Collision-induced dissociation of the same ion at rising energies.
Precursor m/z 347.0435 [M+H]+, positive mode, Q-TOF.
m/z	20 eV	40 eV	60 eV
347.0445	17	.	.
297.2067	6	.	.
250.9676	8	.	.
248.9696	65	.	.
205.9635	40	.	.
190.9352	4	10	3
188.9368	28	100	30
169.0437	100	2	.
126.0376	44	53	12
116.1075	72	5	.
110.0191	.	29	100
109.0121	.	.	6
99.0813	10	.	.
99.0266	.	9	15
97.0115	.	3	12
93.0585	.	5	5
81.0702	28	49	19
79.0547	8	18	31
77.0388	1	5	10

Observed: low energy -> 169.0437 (C7H9N2OS+) base peak; high energy -> 110.0191 (C6H6S+) base peak.
Formula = C13H19BrN2O2S
Smiles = O=C(NCCc1ccc(Br)s1)NC1(CCO)CCC1
